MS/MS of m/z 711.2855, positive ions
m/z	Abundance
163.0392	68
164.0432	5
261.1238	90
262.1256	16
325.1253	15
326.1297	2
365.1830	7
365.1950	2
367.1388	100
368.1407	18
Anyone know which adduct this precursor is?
[2M+Na]+
What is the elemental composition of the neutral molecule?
C17H20N4O4
Which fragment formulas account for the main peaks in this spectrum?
261.1238 C14H17N2O3+; 163.0392 C9H7O3+
What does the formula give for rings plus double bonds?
10
Contained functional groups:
amide, tertiary amine, benzene ring, piperazine
What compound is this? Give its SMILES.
Cc1nc(CN2CCN(C(=O)c3ccc4c(c3)OCCO4)CC2)no1
MS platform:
Bruker timsTOF Pro 2
CE:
stepped 20/40/60 eV
CCS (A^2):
261.9
